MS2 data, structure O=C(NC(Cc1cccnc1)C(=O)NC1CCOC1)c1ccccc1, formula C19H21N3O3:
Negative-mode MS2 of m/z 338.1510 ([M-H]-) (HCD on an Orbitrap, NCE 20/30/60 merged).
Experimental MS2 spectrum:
strong (>30%): 217.0984 [C12H13N2O2-]
medium (5-30%): 41.9981 [CNO-] 104.0502 [C7H6N-] 120.0452 [C7H6NO-] 187.0876 [C11H11N2O-] 338.1521 [C19H20N3O3-]
weak (<5%): 132.0457 [C8H6NO-]
